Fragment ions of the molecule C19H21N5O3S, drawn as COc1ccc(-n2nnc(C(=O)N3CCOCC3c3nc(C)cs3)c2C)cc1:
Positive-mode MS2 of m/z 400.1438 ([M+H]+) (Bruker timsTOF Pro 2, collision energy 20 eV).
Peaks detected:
160.0762: 5;
188.0713: 22;
190.0871: 7;
216.0818: 7;
231.1137: 10;
245.1292: 4;
259.1196: 92;
287.0855: 22;
287.1138: 5;
301.1299: 3;
372.1383: 3;
400.1443: 100
Ion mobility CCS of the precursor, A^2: 196.8
